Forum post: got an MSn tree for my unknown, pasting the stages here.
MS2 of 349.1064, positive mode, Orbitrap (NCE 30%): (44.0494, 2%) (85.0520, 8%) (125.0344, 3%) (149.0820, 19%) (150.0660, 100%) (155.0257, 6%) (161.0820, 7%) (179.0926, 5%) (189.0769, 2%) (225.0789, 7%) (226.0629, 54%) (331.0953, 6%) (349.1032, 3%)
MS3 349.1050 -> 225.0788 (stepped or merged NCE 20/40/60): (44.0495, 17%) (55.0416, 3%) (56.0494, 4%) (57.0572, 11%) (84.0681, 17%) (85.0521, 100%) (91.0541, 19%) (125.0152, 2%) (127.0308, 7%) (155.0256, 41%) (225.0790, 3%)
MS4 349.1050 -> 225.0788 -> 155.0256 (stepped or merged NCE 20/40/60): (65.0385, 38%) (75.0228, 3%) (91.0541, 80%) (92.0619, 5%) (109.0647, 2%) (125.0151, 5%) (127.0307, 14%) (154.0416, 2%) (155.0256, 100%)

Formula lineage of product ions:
C16H18ClN4O3+ -(C5H4N2O2)-> C11H14ClN2O+ -(C3H6N2)-> C8H8ClO+
How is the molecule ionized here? [M+H]+
Identify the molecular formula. C16H17ClN4O3
What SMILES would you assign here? Cc1cc(OCC(=O)NCCNC(=O)c2cnccn2)ccc1Cl
